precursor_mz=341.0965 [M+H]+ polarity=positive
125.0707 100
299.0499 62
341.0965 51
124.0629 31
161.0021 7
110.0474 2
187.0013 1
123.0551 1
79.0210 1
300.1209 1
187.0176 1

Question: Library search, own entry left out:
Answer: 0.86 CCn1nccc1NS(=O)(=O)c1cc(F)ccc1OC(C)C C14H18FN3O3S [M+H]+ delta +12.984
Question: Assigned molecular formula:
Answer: C15H17FN2O4S
Question: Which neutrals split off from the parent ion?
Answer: C3H6 (propene) to 299.0499
Question: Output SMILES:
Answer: COc1ncccc1NS(=O)(=O)c1cc(F)ccc1OC(C)C
Question: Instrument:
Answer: Orbitrap ID-X
Question: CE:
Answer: NCE 20%
